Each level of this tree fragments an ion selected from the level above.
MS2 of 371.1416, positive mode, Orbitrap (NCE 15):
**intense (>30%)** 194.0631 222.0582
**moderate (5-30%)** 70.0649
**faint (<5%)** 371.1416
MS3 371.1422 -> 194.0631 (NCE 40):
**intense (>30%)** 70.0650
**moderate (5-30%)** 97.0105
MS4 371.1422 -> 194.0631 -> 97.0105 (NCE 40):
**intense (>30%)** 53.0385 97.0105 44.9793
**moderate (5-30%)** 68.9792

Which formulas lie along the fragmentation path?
C20H23N2O3S+ -(C10H11NO2)-> C10H12NOS+ -(C5H7NO)-> C5H5S+
{"adduct": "[M+H-H2O]+", "formula": "C20H24N2O4S", "smiles": "C1(C(=O)NCC(O)c2ccc(OC)cc2)CCCN1C(=O)Cc1cccs1"}
